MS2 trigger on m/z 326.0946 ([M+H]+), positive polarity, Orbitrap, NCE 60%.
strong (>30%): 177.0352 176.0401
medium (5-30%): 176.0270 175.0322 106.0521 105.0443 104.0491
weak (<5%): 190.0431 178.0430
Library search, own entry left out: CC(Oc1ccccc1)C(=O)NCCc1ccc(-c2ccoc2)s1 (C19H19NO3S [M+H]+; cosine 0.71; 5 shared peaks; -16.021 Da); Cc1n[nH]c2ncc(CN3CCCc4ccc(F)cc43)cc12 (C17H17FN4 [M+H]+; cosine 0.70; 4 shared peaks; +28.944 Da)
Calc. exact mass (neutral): 325.0885
Possible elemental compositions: C9H19N5O4S2 (-1.6 ppm), C14H19ClF3NS (-1.7 ppm), C9H16F5N3O2S (-3.1 ppm), C17H15N3O2S (-3.6 ppm); 32 CHNOPSFCl formulas within 5 ppm
Top-ranked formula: C17H15N3O2S
Assigned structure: n1c(-c2ccncc2)csc1NC(=O)COc1ccccc1C
